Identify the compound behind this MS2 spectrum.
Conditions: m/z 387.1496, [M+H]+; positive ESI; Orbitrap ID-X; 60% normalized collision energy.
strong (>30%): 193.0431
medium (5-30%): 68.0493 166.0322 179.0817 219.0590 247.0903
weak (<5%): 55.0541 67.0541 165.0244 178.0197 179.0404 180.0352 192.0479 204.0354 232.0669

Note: [M+H]+ assumed; M = 387.1496 - 1.0073 = 386.1423 Da.
Even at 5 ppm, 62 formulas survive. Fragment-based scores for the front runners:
C16H23FN4O4S -0.2 ppm, 100%
C17H27N2O4PS -1.5 ppm, 100%
C18H27ClN2O3S -2.0 ppm, 100%
C19H22N4O3S +2.8 ppm, 100%
Parsimony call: C19H22N4O3S (+2.8 ppm, RDBE 11) beats C16H23FN4O4S, which covers the fragments equally but needs more heteroatom kinds.
Explaining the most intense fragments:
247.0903 C13H15N2OS+, loss of C6H8N2O2
219.0590 C11H11N2OS+, loss of C8H12N2O2
193.0431 C9H9N2OS+, loss of C10H14N2O2
179.0817 C9H11N2O2+, loss of C10H12N2OS
166.0322 C8H8NOS+, loss of C11H15N3O2
68.0493 C4H6N+, loss of C15H17N3O3S
Structural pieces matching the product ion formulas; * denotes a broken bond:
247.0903 *C1CCN(c2nc3cc(OC)ccc3s2)CC1
166.0322 *c1nc2cc(OC)ccc2s1
Top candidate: 3-cyclopropyl-1-[1-(5-methoxy-1,3-benzothiazol-2-yl)piperidin-4-yl]imidazolidine-2,4-dione, C19H22N4O3S, SMILES COc1ccc2sc(N3CCC(N4CC(=O)N(C5CC5)C4=O)CC3)nc2c1
